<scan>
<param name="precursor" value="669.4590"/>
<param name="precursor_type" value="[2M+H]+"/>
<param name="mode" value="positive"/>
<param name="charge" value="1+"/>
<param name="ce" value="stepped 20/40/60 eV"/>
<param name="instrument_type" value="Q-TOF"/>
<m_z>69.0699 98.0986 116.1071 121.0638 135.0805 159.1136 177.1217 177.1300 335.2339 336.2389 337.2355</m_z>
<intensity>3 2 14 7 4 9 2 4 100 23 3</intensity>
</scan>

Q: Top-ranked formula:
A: C19H30N2O3
Q: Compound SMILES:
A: COc1cccc(C(NC(=O)N2CCC(C(C)O)C2)C(C)(C)C)c1
Q: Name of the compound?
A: 3-(1-hydroxyethyl)-N-[1-(3-methoxyphenyl)-2,2-dimethylpropyl]pyrrolidine-1-carboxamide
